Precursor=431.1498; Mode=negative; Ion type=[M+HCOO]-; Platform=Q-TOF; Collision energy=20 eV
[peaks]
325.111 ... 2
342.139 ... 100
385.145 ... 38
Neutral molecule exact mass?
386.1510
Identify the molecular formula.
C20H23ClN4O2
Annotated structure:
C1CC(NC(=O)C(Cc2ccccc2)NC(N)=O)CN1c1ccc(Cl)cc1
